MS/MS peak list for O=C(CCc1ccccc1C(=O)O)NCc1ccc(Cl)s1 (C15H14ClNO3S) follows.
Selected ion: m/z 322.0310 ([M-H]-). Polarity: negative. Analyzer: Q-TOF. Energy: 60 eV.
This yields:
80.981	100
82.995	3
92.980	78
103.055	7
107.991	30
109.001	3
110.007	54
116.957	34
131.048	4
148.076	11
Ion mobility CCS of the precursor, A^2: 172.4
